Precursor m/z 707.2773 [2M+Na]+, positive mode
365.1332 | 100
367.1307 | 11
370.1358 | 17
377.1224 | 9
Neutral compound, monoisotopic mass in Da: 342.1436. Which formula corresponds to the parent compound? C16H26N2O2S2. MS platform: Bruker timsTOF Pro 2. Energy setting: 40 eV. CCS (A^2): 255.8.
